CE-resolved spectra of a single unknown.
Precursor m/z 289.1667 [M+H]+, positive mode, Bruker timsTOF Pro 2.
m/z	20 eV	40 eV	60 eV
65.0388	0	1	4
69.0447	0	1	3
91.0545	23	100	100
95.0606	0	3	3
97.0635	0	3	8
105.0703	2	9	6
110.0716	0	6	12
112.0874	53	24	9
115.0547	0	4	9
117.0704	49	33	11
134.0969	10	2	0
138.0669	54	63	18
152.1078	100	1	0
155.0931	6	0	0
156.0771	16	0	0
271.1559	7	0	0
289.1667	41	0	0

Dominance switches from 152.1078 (C9H14NO+) to 91.0545 (C7H7+) across the collision energy range.
Main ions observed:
152.1078 C9H14NO+, 138.0669 C6H8N3O+, 117.0704 C9H9+, 112.0874 C5H10N3+, 110.0716 C5H8N3+, 91.0545 C7H7+
From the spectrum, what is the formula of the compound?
C15H20N4O2
Identity:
3-(1,5-dimethyl-1H-pyrazol-3-yl)-1-[(2R)-1-hydroxy-3-phenylpropan-2-yl]urea
Tentative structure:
Cc1cc(NC(=O)NC(CO)Cc2ccccc2)nn1C
